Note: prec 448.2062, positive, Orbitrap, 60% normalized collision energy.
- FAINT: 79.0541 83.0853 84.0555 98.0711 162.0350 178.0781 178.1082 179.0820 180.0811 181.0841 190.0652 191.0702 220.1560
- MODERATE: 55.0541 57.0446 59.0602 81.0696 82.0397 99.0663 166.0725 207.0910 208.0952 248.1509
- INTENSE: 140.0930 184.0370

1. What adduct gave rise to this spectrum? [M+H]+
2. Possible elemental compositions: C21H24F3N7O (-1.2 ppm), C26H29N3O2S (+2.0 ppm), C17H36Cl2FN5OS (-2.8 ppm), C16H35FN3O6PS (+4.7 ppm); 75 CHNOPSFCl formulas within 5 ppm
3. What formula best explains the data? C21H24F3N7O
4. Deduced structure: c1cc(CNC(=O)C2CCCC(Nc3nc(C)nc(NC)n3)C2)c(C(F)(F)F)cc1C#N
